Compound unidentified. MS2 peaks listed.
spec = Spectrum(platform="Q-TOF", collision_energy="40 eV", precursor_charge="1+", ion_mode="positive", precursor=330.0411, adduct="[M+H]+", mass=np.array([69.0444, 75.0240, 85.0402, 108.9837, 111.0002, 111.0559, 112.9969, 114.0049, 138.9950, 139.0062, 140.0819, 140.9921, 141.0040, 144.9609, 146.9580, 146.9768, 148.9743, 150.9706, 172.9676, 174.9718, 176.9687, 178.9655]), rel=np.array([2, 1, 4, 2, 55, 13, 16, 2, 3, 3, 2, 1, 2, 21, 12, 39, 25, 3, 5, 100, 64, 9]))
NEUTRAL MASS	329.0334
PRECURSOR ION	C13H14Cl2N3O3+
FRAGMENTS	174.9718 C7H5Cl2O+; 146.9768 C6H5Cl2+; 111.0002 C6H4Cl+
FORMULA	C13H13Cl2N3O3
RDBE	8
GROUPS	amide; benzene ring; aryl chloride
SMILES	Cc1noc(C(C)NC(=O)COc2cc(Cl)ccc2Cl)n1
NAME	2-(2,5-dichlorophenoxy)-N-[1-(3-methyl-1,2,4-oxadiazol-5-yl)ethyl]acetamide
